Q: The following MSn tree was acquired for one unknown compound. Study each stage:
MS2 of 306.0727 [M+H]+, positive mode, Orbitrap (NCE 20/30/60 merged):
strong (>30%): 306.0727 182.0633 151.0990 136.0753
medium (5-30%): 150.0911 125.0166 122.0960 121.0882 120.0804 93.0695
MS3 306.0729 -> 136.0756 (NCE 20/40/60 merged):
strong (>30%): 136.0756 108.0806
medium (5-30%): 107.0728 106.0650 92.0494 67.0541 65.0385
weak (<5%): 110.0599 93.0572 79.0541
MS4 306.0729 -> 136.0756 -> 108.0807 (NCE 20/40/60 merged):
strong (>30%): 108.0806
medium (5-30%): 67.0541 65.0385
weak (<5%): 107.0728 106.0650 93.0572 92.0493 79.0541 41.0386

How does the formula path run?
C14H16N3OS2+ -(C6H6N2S2)-> C8H10NO+ -(CO)-> C7H10N+
FORMULA	C14H15N3OS2
SMILES	COc1c(C)cnc(CSc2nc3sccc3[nH]2)c1C
